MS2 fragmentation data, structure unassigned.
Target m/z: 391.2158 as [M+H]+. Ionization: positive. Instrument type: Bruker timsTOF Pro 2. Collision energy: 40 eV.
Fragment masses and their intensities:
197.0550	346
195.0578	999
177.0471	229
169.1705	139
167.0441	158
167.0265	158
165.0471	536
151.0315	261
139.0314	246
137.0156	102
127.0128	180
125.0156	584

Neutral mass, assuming [M+H]+: 391.2158 - 1.0073 = 390.2085 Da.
Formula: C22H31ClN2O2, +2.9 ppm, RDBE 8 (one of 72 candidates at 10 ppm).
Breaking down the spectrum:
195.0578 C11H12ClO+, loss of C11H20N2O
165.0471 C10H10Cl+, loss of C12H22N2O2
151.0315 C9H8Cl+, loss of C13H24N2O2
139.0314 C8H8Cl+, loss of C14H24N2O2
125.0156 C7H6Cl+, loss of C15H26N2O2; chlorobenzyl
Observed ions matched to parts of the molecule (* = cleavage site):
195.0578 *C1(c2ccc(Cl)cc2)CCOCC1
With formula C22H31ClN2O2, the structure that explains the spectrum is C1COCCC1(C(=O)N1CCN(C2CCCCC2)CC1)c1ccc(Cl)cc1.
